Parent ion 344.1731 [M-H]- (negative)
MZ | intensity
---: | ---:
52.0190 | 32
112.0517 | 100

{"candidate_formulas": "C17H23N5O3 (+0.8 ppm), C14H24FN5O4 (-2.5 ppm), C12H24ClN9O (+3.3 ppm), C14H30ClF2N3S (-3.8 ppm); 19 CHNOPSFCl formulas within 5 ppm", "formula": "C17H23N5O3", "fragments": "112.0517 C4H6N3O-; 52.0190 C3H2N-", "smiles": "CCOc1ccccc1NC(=O)N1CCC(n2cc(COC)nn2)C1", "instrument": "Orbitrap ID-X", "collision_energy": "NCE 60%"}
